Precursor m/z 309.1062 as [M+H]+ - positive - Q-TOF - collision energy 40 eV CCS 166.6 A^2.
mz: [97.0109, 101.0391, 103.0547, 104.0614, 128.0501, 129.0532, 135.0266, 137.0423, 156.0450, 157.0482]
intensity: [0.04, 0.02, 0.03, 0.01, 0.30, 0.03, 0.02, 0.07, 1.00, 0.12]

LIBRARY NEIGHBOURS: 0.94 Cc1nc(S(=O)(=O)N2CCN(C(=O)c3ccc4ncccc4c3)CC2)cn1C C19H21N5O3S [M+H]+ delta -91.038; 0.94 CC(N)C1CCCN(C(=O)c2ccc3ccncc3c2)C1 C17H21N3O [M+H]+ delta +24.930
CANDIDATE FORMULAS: C18H16N2OS (+1.9 ppm), C23H13F (-3.9 ppm), C20H17ClO (+6.9 ppm), C20H14F2O (-7.6 ppm), C11H18F5O2P (+8.0 ppm); 55 CHNOPSFCl formulas within 10 ppm
FORMULA: C18H16N2OS
FRAGMENTS: 156.0450 C10H6NO+, 137.0423 C8H9S+, 128.0501 C9H6N+, 97.0109 C5H5S+
SMILES: O=C(c1cccc2cccnc12)N1CCCC1c1cccs1
